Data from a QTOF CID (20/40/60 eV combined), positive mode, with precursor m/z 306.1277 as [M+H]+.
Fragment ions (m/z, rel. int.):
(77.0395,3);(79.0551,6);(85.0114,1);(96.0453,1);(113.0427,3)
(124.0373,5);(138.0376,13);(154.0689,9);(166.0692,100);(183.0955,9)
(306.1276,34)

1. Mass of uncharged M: 305.1198
2. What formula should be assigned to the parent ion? C15H20N3O2S+
3. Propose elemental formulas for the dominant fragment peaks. 183.0955 C9H15N2S+, 166.0692 C9H12NS+, 154.0689 C8H12NS+, 138.0376 C7H8NS+
4. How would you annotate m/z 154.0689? C8H12NS+
5. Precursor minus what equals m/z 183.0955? C6H5NO2
6. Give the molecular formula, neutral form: C15H19N3O2S
7. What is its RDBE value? 8
8. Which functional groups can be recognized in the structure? amide; thiazole
9. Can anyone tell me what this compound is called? 2-(5-methyl-1,2-oxazol-3-yl)-N-[2-(4,5,6,7-tetrahydro-1,3-benzothiazol-2-yl)ethyl]acetamide
10. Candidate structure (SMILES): Cc1cc(CC(=O)NCCc2nc3c(s2)CCCC3)no1
